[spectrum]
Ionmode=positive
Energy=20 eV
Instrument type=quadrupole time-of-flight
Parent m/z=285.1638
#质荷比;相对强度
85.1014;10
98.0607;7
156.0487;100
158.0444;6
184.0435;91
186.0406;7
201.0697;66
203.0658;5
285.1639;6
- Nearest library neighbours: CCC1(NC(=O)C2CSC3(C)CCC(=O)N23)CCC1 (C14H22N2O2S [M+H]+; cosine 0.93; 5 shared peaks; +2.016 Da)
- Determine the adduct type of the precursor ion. [M+H]+
- Give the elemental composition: C14H24N2O2S
- Annotated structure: CCC(C)(CC)NC(=O)C1CSC2(C)CCC(=O)N12
